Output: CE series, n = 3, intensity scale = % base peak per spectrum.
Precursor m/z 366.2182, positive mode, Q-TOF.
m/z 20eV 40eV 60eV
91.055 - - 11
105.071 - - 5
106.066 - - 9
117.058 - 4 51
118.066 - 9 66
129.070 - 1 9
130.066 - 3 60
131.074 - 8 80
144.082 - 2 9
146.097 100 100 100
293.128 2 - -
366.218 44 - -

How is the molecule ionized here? [M+H]+. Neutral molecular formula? C22H27N3O2. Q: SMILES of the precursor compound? N(C(=O)CN1c2ccccc2CC1C)c1cccc(C(=O)N(CC)CC)c1.
